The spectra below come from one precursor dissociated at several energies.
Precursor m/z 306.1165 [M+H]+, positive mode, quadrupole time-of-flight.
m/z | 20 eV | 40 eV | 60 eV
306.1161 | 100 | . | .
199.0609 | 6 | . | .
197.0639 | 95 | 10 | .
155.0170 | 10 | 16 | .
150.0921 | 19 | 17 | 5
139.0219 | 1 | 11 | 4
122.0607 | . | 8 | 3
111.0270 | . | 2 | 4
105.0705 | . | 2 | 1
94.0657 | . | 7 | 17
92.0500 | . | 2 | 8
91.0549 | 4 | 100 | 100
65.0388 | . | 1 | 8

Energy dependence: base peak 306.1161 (C16H20NO3S+) at low CE -> 91.0549 (C7H7+) at high CE.
For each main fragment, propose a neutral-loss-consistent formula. 197.0639 C10H13O2S+, 155.0170 C7H7O2S+, 150.0921 C9H12NO+, 139.0219 C7H7OS+, 94.0657 C6H8N+, 91.0549 C7H7+
Which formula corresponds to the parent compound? C16H19NO3S
SMILES: Cc1cccc(S(=O)(=O)CCCn2ccc(C)cc2=O)c1
Name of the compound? 4-methyl-1-[3-(3-methylbenzenesulfonyl)propyl]-1,2-dihydropyridin-2-one
